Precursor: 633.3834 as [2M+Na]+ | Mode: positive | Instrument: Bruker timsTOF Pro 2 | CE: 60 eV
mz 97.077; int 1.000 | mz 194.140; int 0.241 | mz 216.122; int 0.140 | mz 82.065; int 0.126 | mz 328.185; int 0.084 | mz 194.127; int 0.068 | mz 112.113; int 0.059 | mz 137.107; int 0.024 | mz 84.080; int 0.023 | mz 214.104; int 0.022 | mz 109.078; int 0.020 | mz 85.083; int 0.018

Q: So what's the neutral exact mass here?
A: 305.1964
Q: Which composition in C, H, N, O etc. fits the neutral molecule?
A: C14H23N7O
Q: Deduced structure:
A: n1c(C2CCCN2Cc2nnnn2CCC)noc1C(C)C
Q: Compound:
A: 5-({2-[5-(propan-2-yl)-1,2,4-oxadiazol-3-yl]pyrrolidin-1-yl}methyl)-1-propyl-1H-1,2,3,4-tetrazole
